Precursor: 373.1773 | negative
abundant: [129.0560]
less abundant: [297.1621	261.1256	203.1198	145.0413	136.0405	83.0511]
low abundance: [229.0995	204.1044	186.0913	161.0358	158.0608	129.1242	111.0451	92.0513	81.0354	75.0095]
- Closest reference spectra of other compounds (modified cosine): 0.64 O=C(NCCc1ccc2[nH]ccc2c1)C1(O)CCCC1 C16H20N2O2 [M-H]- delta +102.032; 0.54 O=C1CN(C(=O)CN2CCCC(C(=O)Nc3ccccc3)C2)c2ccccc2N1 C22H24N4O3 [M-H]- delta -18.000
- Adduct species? [M-H]-
- What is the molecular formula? C20H26N2O5
- Which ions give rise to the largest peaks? 203.1198 C12H15N2O-; 129.0560 C6H9O3-; 83.0511 C5H7O-
- what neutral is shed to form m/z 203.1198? C8H10O4
- Rings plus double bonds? 9
- Which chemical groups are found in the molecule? ester; amide; alcohol; benzene ring
- What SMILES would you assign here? O=C(COC(=O)C1(O)CCCC1)Nc1ccccc1C(=O)NC1CCCC1
- MS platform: Bruker timsTOF Pro 2
- Energy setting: 40 eV
- Collision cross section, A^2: 196.5
